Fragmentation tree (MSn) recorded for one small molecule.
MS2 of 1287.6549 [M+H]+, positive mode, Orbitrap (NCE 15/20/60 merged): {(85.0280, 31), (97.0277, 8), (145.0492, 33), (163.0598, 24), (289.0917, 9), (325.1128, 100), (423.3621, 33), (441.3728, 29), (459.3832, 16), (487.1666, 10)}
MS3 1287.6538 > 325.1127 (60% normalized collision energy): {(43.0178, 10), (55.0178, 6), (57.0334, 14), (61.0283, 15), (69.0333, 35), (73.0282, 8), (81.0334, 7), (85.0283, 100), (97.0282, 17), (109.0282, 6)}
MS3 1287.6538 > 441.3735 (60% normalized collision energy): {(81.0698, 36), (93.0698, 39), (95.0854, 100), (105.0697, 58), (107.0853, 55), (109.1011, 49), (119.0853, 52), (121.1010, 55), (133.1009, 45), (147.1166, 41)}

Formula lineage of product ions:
C60H103O29+ -(C48H82O19)-> C12H21O10+
Formula	C60H102O29
Name	Isomogroside V
Smiles	C1(OC(CCC(C)C2CCC3(C)C4CC=C5C(CCC(OC6OC(CO)C(OC7OC(CO)C(O)C(O)C7O)C(O)C6O)C5(C)C)C4(C)C(O)CC23C)C(C)(C)O)OC(COC2OC(CO)C(O)C(O)C2O)C(O)C(O)C1OC1OC(CO)C(O)C(O)C1O
